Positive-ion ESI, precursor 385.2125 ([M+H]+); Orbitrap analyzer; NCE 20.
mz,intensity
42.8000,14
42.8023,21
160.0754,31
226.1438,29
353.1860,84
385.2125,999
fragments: 353.1860 C21H25N2O3+; 160.0754 C10H10NO+
neutral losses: CH4O (methanol) to 353.1860
formula: C22H28N2O4
rdbe: 10
smiles: CCC1CN2CCC3(C(=O)Nc4ccccc43)C2CC1C(=COC)C(=O)OC
